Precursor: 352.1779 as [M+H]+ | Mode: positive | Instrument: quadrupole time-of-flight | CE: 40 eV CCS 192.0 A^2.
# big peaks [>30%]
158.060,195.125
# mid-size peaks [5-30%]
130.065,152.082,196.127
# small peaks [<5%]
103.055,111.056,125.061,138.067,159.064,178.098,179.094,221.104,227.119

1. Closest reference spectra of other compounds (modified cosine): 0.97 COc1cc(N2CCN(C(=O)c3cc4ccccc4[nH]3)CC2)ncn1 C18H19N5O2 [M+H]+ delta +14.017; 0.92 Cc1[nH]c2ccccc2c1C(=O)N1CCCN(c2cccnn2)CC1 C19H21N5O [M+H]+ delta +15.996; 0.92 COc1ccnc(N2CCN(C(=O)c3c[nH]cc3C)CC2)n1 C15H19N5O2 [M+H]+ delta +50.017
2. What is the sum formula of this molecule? C19H21N5O2
3. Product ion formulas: 227.119 C14H15N2O+, 195.125 C9H15N4O+, 158.060 C10H8NO+, 152.082 C7H10N3O+, 130.065 C9H8N+
4. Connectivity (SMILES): COc1cc(N2CCN(C(=O)c3cc4ccc(C)cc4[nH]3)CC2)ncn1
